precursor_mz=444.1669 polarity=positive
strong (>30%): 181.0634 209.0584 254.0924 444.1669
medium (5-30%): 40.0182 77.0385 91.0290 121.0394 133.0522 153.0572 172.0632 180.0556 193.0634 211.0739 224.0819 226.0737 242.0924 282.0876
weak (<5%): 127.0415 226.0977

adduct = [M+H]+
candidate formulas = C24H21N5O4 (+0.6 ppm), C18H27Cl2N7O2 (-1.6 ppm), C25H22FN5S (+3.7 ppm); 100 CHNOPSFCl formulas within 5 ppm
formula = C24H21N5O4
fragments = 254.0924 C14H12N3O2+, 242.0924 C13H12N3O2+, 224.0819 C13H10N3O+, 211.0739 C12H9N3O+, 209.0584 C12H7N3O+, 181.0634 C11H7N3+, 180.0556 C11H6N3+, 172.0632 C10H8N2O+
diagnostic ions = 77.0385 = phenyl
smiles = CCOc1cccc(-c2noc(Cn3ccn4nc(-c5cccc(OC)c5)cc4c3=O)n2)c1
name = 5-{[3-(3-ETHOXYPHENYL)-1,2,4-OXADIAZOL-5-YL]METHYL}-2-(3-METHOXYPHENYL)-4H,5H-PYRAZOLO[1,5-A]PYRAZIN-4-ONE
instrument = Orbitrap ID-X, MSn scans merged into one pseudo-MS2
collision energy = NCE 20/30/40/60 merged
